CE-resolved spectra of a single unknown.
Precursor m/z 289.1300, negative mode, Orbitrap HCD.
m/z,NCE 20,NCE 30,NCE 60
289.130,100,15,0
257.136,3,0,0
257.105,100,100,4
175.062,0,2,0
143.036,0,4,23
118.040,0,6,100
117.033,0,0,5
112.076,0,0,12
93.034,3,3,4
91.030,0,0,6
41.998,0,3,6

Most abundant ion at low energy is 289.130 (C14H17N4O3-); at high energy it is 118.040 (C6H4N3-).
- Which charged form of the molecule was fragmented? [M-H]-
- Which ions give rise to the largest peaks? 257.105 C13H13N4O2-; 143.036 C7H3N4-; 118.040 C6H4N3-; 112.076 C6H10NO-
- Anyone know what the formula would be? C14H18N4O3
- Proposed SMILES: COC(=O)C(C)(C)CCNC(=O)c1ccnc2nc[nH]c12
